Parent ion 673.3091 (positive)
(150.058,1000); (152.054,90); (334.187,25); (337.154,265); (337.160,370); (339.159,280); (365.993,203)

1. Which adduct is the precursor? [2M+H]+
2. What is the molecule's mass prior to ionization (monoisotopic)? 336.1508
3. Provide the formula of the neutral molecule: C17H24N2O3S
4. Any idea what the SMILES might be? c12ccccc1CC(C)(CNC(=O)N1CCC(S(C)(=O)=O)C1)C2
5. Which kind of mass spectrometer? Bruker timsTOF Pro 2
6. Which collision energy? 40 eV
7. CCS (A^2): 240.4
